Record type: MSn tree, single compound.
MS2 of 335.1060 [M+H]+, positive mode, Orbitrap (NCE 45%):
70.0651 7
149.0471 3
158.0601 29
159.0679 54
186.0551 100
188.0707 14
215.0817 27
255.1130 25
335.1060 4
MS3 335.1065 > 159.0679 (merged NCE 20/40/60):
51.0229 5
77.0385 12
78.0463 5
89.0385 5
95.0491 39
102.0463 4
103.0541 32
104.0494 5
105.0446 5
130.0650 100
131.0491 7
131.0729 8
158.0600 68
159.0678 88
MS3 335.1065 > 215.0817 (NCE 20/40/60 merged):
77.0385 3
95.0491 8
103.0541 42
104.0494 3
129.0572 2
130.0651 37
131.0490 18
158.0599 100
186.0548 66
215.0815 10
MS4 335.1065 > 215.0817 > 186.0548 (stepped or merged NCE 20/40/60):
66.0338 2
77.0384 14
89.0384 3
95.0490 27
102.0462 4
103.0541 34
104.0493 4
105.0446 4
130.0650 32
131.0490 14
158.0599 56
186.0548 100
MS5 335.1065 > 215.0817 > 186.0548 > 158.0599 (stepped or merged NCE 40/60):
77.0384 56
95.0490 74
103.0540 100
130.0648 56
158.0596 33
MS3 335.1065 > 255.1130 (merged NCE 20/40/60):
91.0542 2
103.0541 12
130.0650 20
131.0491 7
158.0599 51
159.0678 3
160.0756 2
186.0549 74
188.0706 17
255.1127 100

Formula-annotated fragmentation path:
C16H19N2O4S+ -(C6H10NO3S)-> C10H9NO+
C16H19N2O4S+ -(C4H8O2S)-> C12H11N2O2+ -(CH3N)-> C11H8NO2+ -(CO)-> C10H8NO+
C16H19N2O4S+ -(CH4O2S)-> C15H15N2O2+
formula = C16H18N2O4S
smiles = Cc1nc(-c2ccco2)ccc1C(=O)N1CCC(S(C)(=O)=O)C1
